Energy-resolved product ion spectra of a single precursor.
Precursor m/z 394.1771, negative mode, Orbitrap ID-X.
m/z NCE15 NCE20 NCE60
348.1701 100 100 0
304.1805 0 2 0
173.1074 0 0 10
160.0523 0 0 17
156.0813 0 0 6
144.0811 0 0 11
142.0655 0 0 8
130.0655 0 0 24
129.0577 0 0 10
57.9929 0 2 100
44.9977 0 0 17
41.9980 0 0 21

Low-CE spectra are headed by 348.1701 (C21H22N3O2-); high-CE spectra are headed by 57.9929 (CNO2-).
{"adduct": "[M+HCOO]-", "fragments": "348.1701 C21H22N3O2-; 144.0811 C10H10N-; 130.0655 C9H8N-; 129.0577 C9H7N-; 57.9929 CNO2-; 44.9977 CHO2-; 41.9980 CNO-", "formula": "C21H23N3O2", "class": "Indoles and derivatives / Tryptamines and derivatives", "name": "Panobinostat", "smiles": "Cc1[nH]c2ccccc2c1CCNCc1ccc(C=CC(=O)NO)cc1"}
